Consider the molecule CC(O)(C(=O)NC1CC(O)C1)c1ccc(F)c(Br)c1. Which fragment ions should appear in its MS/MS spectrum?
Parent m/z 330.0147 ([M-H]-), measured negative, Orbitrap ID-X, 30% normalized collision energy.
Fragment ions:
41.9980(1.00) CNO-
78.9184(0.29) Br-
86.0242(0.80) C3H4NO2-
137.0402(0.14)
156.0662(0.13) C7H10NO3-
214.9512(0.18) C8H5BrFO-
216.9666(0.22) C8H7BrFO-
259.9726(0.80) C9H8BrFNO2-
